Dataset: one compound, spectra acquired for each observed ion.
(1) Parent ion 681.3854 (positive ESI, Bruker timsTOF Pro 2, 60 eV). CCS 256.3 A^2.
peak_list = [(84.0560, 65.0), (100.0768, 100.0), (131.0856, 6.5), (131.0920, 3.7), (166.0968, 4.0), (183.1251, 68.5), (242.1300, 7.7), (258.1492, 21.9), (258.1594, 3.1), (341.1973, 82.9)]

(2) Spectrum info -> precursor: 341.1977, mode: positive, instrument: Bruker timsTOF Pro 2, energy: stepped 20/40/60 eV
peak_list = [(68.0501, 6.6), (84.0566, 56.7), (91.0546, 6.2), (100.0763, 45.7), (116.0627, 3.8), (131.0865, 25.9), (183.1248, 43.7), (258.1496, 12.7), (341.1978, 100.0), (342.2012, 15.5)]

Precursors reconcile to 340.1891 from 681.3854 as [2M+H]+; 340.1904 from 341.1977 as [M+H]+.
FORMULA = C19H24N4O2
FRAGMENTS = from the [2M+H]+ precursor, 341.1973 C19H25N4O2+, 258.1492 C16H20NO2+, 183.1251 C8H15N4O+, 100.0768 C5H10NO+, 84.0560 C3H6N3+
SMILES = COC1CC(c2nncn2C)N(C(=O)Cc2ccc3c(c2)CCC3)C1
